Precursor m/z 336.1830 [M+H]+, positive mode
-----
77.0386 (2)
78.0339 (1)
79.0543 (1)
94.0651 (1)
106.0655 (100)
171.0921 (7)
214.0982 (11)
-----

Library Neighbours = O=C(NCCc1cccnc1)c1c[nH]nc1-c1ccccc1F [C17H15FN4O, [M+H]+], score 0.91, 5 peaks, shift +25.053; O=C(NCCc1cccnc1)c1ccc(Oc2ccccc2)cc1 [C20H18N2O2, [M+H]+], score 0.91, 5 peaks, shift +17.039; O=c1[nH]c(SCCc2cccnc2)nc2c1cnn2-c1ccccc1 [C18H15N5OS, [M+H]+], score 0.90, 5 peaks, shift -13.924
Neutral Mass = 335.1746
Formula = C19H21N5O
Fragments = 214.0982 C12H12N3O+; 171.0921 C11H11N2+; 106.0655 C7H8N+
Diagnostic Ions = 77.0386 = phenyl
Rdbe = 12
Groups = urea; benzene ring; pyridine; pyrazole
Smiles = c1(CCNC(=O)NCCc2ccc(-n3cccn3)cc2)ccncc1
Instrument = Bruker timsTOF Pro 2
Collision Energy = 40 eV
Ccs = 170.2
